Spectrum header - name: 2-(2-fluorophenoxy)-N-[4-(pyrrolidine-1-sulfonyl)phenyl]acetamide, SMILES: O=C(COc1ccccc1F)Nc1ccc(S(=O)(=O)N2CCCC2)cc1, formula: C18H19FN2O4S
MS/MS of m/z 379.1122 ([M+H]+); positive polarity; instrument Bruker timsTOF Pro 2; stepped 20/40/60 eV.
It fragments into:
LARGE [above 30% of base peak]: 133.0530,308.0391,379.1134. MEDIUM [5-30%]: 104.0505,105.0581,120.0451,125.0407,132.0453,244.0778,260.0727,272.0838. SMALL [below 5%]: 70.0669,77.0399,78.0415,97.0459,108.0451.
